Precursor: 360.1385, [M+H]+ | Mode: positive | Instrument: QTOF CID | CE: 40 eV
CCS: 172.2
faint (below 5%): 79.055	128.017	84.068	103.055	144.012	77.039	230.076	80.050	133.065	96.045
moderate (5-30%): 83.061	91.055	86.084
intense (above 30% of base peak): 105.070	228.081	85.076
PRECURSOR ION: C18H22N3O3S+
FRAGMENTS: 105.070 C8H9+, 85.076 C4H9N2+, 83.061 C4H7N2+
FORMULA: C18H21N3O3S
RDBE: 10
SMILES: O=C(CCc1ccccc1)N1CCN(S(=O)(=O)c2cccnc2)CC1
